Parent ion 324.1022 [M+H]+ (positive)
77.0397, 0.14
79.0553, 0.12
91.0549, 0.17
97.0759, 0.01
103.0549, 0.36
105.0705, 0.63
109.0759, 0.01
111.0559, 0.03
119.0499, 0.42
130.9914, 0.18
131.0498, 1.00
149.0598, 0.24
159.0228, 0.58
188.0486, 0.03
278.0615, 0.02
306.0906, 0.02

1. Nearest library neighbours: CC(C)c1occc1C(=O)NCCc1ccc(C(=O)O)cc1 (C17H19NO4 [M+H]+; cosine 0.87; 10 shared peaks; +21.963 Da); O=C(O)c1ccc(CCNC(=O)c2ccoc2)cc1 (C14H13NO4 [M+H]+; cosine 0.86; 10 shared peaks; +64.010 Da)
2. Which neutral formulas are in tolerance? C13H15FN5O2P (+0.6 ppm), C16H19Cl2N3 (-2.1 ppm), C14H17N3O4S (+2.9 ppm), C15H10FN7O (+5.7 ppm), C9H21ClF2N3O3P (-8.6 ppm); 66 CHNOPSFCl formulas within 10 ppm
3. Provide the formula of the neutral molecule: C14H17N3O4S
4. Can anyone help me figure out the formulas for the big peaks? 149.0598 C9H9O2+; 131.0498 C9H7O+; 119.0499 C8H7O+; 105.0705 C8H9+; 103.0549 C8H7+
5. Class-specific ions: 91.0549 = benzyl/tropylium, 77.0397 = phenyl
6. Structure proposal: CCn1nccc1S(=O)(=O)NCCc1ccc(C(=O)O)cc1
7. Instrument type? Bruker timsTOF Pro 2
8. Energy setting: 40 eV
9. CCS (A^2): 162.4
